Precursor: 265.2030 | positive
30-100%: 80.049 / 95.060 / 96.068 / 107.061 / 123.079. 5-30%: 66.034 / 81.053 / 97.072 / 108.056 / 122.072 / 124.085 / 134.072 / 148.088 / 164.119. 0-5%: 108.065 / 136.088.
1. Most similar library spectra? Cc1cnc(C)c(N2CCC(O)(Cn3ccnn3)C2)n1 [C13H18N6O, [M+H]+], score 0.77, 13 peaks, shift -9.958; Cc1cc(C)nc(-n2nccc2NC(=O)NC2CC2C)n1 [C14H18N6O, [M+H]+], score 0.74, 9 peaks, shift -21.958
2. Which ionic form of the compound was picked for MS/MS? [M+H]+
3. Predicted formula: C14H24N4O
4. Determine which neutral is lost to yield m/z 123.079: C6H14N4
5. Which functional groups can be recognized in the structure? tertiary amine; morpholine
6. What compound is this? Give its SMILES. c1(C)cnc(C)c(NCC(C)N2CCOCC2C)n1
7. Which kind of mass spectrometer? Bruker timsTOF Pro 2
8. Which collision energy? 60 eV
9. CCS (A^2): 158.3
